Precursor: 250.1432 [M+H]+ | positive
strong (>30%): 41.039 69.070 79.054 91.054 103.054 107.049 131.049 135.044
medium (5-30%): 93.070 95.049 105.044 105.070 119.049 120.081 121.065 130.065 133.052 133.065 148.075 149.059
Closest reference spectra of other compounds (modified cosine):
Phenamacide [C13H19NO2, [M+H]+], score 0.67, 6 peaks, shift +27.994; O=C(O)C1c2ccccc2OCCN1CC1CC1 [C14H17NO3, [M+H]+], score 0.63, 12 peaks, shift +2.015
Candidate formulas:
C8H20N5O2P (+1.9 ppm), C14H19NO3 (-2.3 ppm), C7H16FN7O2 (+3.9 ppm); 5 CHNOPSFCl formulas within 5 ppm
Q: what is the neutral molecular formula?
C14H19NO3
Fragmentation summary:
135.044 C8H7O2+; 107.049 C7H7O+; 91.054 C7H7+; 79.054 C6H7+; 69.070 C5H9+
What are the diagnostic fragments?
107.049 = hydroxybenzyl, 91.054 = benzyl/tropylium, 69.070 = prenyl cation
Propose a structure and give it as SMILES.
CC(C)=CCc1cc(CC(N)C(=O)O)ccc1O
Name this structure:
3-dimethylallyl-l-tyrosine
Instrument:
Orbitrap ID-X
Collision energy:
NCE 60
